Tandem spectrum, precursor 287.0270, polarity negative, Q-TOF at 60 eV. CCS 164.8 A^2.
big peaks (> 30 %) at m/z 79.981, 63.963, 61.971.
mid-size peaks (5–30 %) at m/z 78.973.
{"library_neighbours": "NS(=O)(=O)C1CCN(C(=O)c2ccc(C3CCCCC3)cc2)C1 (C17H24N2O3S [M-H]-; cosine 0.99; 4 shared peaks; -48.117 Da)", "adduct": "[M-H]-", "candidate_formulas": "C11H13ClN2O3S (+2.6 ppm), C8H13FO8S (+9.6 ppm), C10H10F2N4S2 (+9.7 ppm); 59 CHNOPSFCl formulas within 10 ppm", "formula": "C11H13ClN2O3S", "rdbe": "6", "smiles": "NS(=O)(=O)C1CCN(C(=O)c2ccc(Cl)cc2)C1"}
